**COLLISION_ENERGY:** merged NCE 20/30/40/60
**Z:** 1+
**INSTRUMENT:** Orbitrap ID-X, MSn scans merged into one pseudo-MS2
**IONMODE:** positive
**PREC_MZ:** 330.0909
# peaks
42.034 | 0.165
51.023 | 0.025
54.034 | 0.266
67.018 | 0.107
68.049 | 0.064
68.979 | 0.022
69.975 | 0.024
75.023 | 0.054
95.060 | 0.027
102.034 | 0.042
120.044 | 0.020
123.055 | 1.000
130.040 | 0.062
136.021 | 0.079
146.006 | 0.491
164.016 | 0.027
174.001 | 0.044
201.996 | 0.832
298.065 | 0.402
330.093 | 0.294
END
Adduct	[M+H]+
Candidate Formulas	C16H15N3O3S (+0.6 ppm), C12H18ClF2NO5 (-1.6 ppm), C19H11F4N (+2.6 ppm); 37 CHNOPSFCl formulas within 5 ppm
Formula	C16H15N3O3S
Neutral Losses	CH4O (methanol) to 298.065
Groups	ester; amide; methoxy; benzene ring; thiophene; pyrazole
Smiles	s1c(C(=O)OC)c(NC(=O)c2c(C)cnn2C)c2ccccc12
